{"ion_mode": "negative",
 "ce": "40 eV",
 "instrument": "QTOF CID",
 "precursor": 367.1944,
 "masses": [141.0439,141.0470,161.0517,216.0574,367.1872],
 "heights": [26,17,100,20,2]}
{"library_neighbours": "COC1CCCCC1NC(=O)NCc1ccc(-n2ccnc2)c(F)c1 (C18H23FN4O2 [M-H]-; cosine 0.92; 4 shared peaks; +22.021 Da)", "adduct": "[M-H]-", "formula": "C21H25FN4O", "fragments": "216.0574 C11H7FN3O-, 161.0517 C9H6FN2-, 141.0439 C9H5N2-", "smiles": "O=C(NCc1ccc(-n2ccnc2)c(F)c1)N1CCCC2(CC=CCC2)C1", "name": "N-{[3-fluoro-4-(1H-imidazol-1-yl)phenyl]methyl}-2-azaspiro[5.5]undec-8-ene-2-carboxamide"}
